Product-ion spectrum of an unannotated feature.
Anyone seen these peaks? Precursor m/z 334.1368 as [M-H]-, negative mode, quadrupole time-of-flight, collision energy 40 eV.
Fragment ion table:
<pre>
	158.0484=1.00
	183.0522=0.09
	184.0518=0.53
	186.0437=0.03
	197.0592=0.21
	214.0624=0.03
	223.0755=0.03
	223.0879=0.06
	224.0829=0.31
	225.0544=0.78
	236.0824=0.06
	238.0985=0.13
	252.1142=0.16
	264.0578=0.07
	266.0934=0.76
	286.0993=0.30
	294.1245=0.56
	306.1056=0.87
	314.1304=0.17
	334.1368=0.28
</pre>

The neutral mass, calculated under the [M-H]- assumption, is 334.1368 + 1.0073 = 335.1441 Da.
Within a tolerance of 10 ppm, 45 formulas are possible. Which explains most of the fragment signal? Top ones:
C9H23F2N5O4S +0.6 ppm, 53%
C17H19F2N3O2 -1.4 ppm, 75%
C8H21F3N7O2P -1.7 ppm, 65%
C15H21N5O2S +7.4 ppm, 53%
Looks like C17H19F2N3O2 is the answer: fragments fit, -1.4 ppm, RDBE 9.
Reading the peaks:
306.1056 C15H14F2N3O2-, loss of ethylene (C2H4)
294.1245 C17H16N3O2-, loss of F2H2
286.0993 C15H13FN3O2-, loss of C2H5F
266.0934 C15H12N3O2-, loss of C2H6F2
224.0829 C13H10N3O-, loss of C4H8F2O
184.0518 C10H6N3O-, loss of C7H12F2O
158.0484 C9H6N2O-, loss of C8H12F2NO
Product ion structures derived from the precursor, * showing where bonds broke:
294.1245 *C(*)CN(CC1CCC1)C(=O)c1ccc2c(=O)[nH]c(C)nc2c1
266.0934 *CN(CC1CCC1)C(=O)c1ccc2c(=O)[nH]c(*)nc2c1
158.0484 *c1ccc2c(=O)[nH]c(C)nc2c1
Thus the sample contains N-(cyclobutylmethyl)-N-(2,2-difluoroethyl)-2-methyl-4-oxo-3,4-dihydroquinazoline-7-carboxamide (C17H19F2N3O2), drawn as Cc1nc2cc(C(=O)N(CC(F)F)CC3CCC3)ccc2c(=O)[nH]1.
